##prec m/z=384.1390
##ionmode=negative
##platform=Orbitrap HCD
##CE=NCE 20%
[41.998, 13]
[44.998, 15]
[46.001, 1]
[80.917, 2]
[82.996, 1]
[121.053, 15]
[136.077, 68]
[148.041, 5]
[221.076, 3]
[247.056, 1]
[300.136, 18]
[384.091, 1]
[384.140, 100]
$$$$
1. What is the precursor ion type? [M-H]-
2. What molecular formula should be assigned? C20H23N3O3S
3. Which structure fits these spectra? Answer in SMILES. COc1ccc(C)cc1NC(=O)N1CC2CC(NC(=O)c3cccs3)C1C2
